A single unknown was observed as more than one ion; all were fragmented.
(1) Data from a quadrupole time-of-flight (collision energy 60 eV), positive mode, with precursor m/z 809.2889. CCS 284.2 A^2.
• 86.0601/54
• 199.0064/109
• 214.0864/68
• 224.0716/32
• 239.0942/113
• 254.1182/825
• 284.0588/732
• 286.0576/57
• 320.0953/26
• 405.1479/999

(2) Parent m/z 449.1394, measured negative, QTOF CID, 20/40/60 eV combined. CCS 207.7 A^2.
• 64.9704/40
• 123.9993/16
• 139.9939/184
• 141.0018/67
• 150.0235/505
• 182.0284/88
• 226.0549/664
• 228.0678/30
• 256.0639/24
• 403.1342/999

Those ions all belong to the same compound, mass 404.1408 from 809.2889 as [2M+H]+; 404.1412 from 449.1394 as [M+HCOO]-.
FORMULA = C20H24N2O5S
FRAGMENTS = from the [M+HCOO]- precursor, 403.1342 C20H23N2O5S-; 226.0549 C10H12NO3S-; 182.0284 C8H8NO2S-; 150.0235 C4H8NO3S-; 139.9939 C6H4O2S-
NAME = N-(3,5-dimethylphenyl)-2-methoxy-5-(morpholine-4-sulfonyl)benzamide
SMILES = O=S(=O)(c1ccc(OC)c(C(=O)Nc2cc(C)cc(C)c2)c1)N1CCOCC1
